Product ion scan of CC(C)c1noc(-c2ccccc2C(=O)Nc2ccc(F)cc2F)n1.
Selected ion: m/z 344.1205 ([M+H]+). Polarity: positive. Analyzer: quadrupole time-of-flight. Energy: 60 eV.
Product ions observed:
75.024;0.03
90.035;1.00
102.035;0.73
104.026;0.04
117.046;0.33
120.045;0.02
130.029;0.88
130.041;0.17
145.040;0.11
173.035;0.45
184.056;0.03
Collision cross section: 177.4
